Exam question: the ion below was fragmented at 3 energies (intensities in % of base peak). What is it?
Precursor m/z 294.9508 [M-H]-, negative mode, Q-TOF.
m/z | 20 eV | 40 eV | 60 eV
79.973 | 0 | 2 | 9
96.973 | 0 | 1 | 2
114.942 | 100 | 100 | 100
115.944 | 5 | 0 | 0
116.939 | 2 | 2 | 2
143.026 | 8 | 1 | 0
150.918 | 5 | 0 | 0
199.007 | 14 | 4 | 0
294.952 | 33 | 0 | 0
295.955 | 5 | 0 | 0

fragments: 114.942 C4ClS-
formula: C12H6Cl2N2OS
smiles: N#Cc1cccc(NC(=O)c2cc(Cl)sc2Cl)c1
